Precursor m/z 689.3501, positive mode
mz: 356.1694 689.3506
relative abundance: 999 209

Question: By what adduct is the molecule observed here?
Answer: [2M+Na]+
Question: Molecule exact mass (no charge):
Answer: 333.1801
Question: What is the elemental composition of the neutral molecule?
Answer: C16H23N5O3
Question: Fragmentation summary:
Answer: 356.1694 C16H23N5NaO3+
Question: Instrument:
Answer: Bruker timsTOF Pro 2
Question: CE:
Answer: 20 eV
Question: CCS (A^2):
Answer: 263.9
